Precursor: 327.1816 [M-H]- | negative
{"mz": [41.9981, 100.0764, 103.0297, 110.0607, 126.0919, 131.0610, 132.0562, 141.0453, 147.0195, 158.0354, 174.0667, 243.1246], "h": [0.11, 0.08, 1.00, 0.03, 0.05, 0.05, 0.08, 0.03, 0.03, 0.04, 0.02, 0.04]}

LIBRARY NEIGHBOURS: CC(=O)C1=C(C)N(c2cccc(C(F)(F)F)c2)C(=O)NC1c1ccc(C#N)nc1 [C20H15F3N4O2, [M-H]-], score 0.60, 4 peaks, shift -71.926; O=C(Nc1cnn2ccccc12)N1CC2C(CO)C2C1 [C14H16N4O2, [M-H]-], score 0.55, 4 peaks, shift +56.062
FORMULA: C18H24N4O2
SMILES: CCC(C)C(=O)N1CCCC(C(=O)NCc2ccnc(C#N)c2)C1
INSTRUMENT: Orbitrap ID-X
COLLISION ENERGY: 60% (normalized)
